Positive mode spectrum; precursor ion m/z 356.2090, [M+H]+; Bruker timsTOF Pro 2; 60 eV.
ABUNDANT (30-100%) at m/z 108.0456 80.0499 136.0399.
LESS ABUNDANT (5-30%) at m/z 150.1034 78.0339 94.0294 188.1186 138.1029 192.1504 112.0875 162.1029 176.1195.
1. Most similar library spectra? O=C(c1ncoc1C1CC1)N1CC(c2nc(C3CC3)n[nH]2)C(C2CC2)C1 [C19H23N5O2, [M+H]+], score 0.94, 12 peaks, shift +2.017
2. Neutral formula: C19H25N5O2
3. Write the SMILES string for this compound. CC(C)c1n[nH]c(C2CN(C(=O)c3ncoc3C3CC3)CC2C2CC2)n1
